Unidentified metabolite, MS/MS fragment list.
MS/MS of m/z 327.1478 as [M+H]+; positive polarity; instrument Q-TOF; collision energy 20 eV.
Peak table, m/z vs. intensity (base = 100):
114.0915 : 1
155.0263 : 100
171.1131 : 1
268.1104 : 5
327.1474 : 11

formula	C16H23ClN2O3
smiles	CNC(=O)C1(COC)CCCN1Cc1ccc(OC)cc1Cl
name	1-[(2-chloro-4-methoxyphenyl)methyl]-2-(methoxymethyl)-N-methylpyrrolidine-2-carboxamide
